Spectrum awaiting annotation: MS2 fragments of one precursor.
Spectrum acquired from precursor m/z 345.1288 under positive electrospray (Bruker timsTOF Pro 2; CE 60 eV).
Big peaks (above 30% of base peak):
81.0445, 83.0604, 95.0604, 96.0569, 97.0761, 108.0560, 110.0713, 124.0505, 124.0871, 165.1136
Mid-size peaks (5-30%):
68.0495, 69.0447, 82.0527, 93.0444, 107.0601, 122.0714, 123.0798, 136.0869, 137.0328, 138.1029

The [M+H]+ assignment implies a neutral mass of 345.1288 - 1.0073 = 344.1215 Da.
Taking C13H15F3N6O2 from the 83 candidates at 10 ppm (+1.9 ppm error, RDBE 8).
What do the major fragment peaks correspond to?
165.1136 C8H13N4+, loss of C5H3F3N2O2
124.0871 C6H10N3+, loss of C7H6F3N3O2
124.0505 C5H6N3O+, loss of C8H10F3N3O
110.0713 C5H8N3+, loss of C8H8F3N3O2
108.0560 C5H6N3+, loss of C8H10F3N3O2
95.0604 C5H7N2+, loss of C8H9F3N4O2
83.0604 C4H7N2+, loss of C9H9F3N4O2
Substructure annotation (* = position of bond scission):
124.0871 *CCN(*)c1cnn(C)c1
124.0505 *C(=O)N(*)c1cnn(C)c1
110.0713 *CN(*)c1cnn(C)c1
108.0560 *CN(*)c1cnn(C)c1
Solution: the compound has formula C13H15F3N6O2 and SMILES n1cc(N2CCN(Cc3nc(CC(F)(F)F)no3)CC2=O)cn1C.
